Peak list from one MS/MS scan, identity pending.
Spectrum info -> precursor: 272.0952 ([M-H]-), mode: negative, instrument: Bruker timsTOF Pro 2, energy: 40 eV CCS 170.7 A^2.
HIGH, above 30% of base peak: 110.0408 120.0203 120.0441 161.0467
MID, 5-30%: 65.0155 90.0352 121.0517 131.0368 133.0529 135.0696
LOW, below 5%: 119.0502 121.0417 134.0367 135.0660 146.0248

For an [M-H]- ion, the uncharged species has mass 272.0952 + 1.0073 = 273.1025 Da.
Formula: C13H12FN5O, -0.4 ppm, RDBE 10 (one of 24 candidates at 10 ppm).
Going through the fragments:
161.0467 C7H5N4O-, loss of C6H6FN
131.0368 C6H3N4-, loss of C7H8FNO
121.0517 C5H5N4-, loss of C8H6FNO
120.0441 C7H6NO-, loss of C6H5FN4
110.0408 C6H5FN-, loss of C7H6N4O
90.0352 C6H4N-, loss of C7H7FN4O
Which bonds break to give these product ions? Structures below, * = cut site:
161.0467 *C(=O)Cn1nc(C)c(C#N)c1N
121.0517 *n1nc(C)c(C#N)c1N
120.0441 *C(=O)Nc1cccc(*)c1
110.0408 *Nc1cccc(F)c1
Here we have 2-(5-amino-4-cyano-3-methyl-1H-pyrazol-1-yl)-N-(3-fluorophenyl)acetamide, C13H12FN5O, whose SMILES is Cc1nn(CC(=O)Nc2cccc(F)c2)c(N)c1C#N.
